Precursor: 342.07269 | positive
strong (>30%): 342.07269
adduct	[M+H]+
candidate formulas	C9H16F5N3OS2 (-0.2 ppm), C17H15N3OS2 (-0.7 ppm), C10H12F4N5O2P (-3.1 ppm), C8H15F4N3O5S (-4.2 ppm); 50 CHNOPSFCl formulas within 5 ppm
formula	C17H15N3OS2
rdbe	12
instrument	Orbitrap ID-X
collision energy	NCE 20%
